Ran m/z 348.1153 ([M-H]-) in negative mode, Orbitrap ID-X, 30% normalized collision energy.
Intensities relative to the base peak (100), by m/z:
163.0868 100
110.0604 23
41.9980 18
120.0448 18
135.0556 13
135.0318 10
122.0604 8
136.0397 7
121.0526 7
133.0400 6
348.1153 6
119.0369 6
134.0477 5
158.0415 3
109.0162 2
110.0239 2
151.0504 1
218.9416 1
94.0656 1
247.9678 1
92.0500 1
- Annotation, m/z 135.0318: C7H5NO2-
- Loss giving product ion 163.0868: C8H5F2NO2
- what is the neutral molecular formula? C17H17F2N3O3
- Connectivity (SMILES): CC(C(=O)Nc1cccc(OC(F)F)c1)n1nc2c(cc1=O)CCC2
